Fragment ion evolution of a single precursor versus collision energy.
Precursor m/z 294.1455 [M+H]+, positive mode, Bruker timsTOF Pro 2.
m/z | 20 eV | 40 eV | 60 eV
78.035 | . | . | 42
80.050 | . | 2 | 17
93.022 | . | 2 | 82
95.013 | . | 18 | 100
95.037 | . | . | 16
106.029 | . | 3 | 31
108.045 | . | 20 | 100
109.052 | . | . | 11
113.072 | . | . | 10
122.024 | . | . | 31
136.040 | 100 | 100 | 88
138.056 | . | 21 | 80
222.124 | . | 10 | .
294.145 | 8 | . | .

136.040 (C7H6NO2+) is most intense at low collision energy but is overtaken by 108.045 (C6H6NO+) at high collision energy.
fragments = 138.056 C7H8NO2+, 136.040 C7H6NO2+, 122.024 C6H4NO2+, 109.052 C6H7NO+, 108.045 C6H6NO+, 106.029 C6H4NO+, 95.037 C5H5NO+, 95.013 C5H3O2+
formula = C14H19N3O4
smiles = CCOC(=O)N1CCN(C(=O)c2ccc(OC)nc2)CC1
name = ethyl 4-(6-methoxypyridine-3-carbonyl)piperazine-1-carboxylate
